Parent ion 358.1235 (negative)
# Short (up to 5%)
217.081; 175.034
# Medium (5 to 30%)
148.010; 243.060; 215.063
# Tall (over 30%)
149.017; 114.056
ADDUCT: [M-H]-
CANDIDATE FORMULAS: C14H24ClF2NO5 (-0.9 ppm), C18H21N3O3S (+1.2 ppm), C17H24Cl2FN3 (-6.6 ppm), C15H23Cl2N5O (+7.8 ppm), C16H20F3N3OS (+8.0 ppm); 79 CHNOPSFCl formulas within 10 ppm
FORMULA: C18H21N3O3S
SMILES: O=C(O)C1CCCN1C(=O)C1CCN(c2nc3ccccc3s2)CC1
NAME: (2R)-1-[1-(1,3-benzothiazol-2-yl)piperidine-4-carbonyl]pyrrolidine-2-carboxylic acid
INSTRUMENT: Bruker timsTOF Pro 2
COLLISION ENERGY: 40 eV
CCS: 201.6
